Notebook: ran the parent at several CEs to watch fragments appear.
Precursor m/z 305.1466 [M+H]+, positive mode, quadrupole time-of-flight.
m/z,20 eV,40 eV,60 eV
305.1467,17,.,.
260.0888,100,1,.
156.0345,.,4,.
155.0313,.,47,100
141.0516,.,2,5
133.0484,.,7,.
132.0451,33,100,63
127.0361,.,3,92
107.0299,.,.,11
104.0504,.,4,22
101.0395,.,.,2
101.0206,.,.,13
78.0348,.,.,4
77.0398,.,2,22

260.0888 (C15H12F2NO+) is most intense at low collision energy but is overtaken by 155.0313 (C8H5F2O+) at high collision energy.
- Annotate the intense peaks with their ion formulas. 260.0888 C15H12F2NO+, 155.0313 C8H5F2O+, 132.0451 C8H6NO+, 127.0361 C7H5F2+
- Neutral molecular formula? C17H18F2N2O
- Proposed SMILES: CCNCc1ccccc1NC(=O)c1cc(F)c(C)cc1F
